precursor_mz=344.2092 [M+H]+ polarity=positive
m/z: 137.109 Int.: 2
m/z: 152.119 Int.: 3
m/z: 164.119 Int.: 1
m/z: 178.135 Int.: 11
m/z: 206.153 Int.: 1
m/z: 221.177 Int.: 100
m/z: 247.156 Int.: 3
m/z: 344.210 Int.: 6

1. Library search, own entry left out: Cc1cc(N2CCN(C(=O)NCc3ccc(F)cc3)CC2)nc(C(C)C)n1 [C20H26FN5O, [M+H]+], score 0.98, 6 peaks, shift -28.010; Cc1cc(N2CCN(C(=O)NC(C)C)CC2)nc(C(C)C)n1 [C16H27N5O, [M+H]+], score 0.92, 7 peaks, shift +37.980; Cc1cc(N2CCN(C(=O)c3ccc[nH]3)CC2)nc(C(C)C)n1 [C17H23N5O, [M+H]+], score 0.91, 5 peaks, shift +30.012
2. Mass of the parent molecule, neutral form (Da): 343.2008
3. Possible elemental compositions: C13H28F3N5S (+0.5 ppm), C18H25N5O2 (+3.2 ppm), C15H29ClF3N3 (+5.0 ppm), C13H25F4N5O (+7.0 ppm), C11H30FN7S2 (+9.1 ppm); 27 CHNOPSFCl formulas within 10 ppm
4. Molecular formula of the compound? C18H25N5O2
5. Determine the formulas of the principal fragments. 221.177 C12H21N4+, 178.135 C10H16N3+
6. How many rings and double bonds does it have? 9
7. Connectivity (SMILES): Cc1cc(N2CCN(C(=O)NCc3ccoc3)CC2)nc(C(C)C)n1
8. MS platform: Bruker timsTOF Pro 2
9. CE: 40 eV
10. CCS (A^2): 181.4
